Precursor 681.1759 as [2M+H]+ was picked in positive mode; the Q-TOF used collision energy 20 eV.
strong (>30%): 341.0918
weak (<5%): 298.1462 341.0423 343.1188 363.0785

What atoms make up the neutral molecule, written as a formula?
C13H16N4O5S
